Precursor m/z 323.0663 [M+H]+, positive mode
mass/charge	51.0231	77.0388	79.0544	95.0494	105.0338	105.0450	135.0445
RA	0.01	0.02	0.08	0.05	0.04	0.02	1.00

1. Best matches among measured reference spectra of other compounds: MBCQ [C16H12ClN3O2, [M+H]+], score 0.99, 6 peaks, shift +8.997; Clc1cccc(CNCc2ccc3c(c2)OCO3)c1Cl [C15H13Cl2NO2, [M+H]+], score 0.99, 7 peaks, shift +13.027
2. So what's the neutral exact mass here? 322.0588
3. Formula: C15H12F2N2O2S
4. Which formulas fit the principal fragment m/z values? 135.0445 C8H7O2+, 105.0338 C7H5O+, 95.0494 C6H7O+, 79.0544 C6H7+
5. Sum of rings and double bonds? 10
6. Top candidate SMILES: Fc1cc(F)cc(NC(=S)NCc2ccc3c(c2)OCO3)c1
7. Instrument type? Orbitrap ID-X
8. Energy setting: NCE 60%
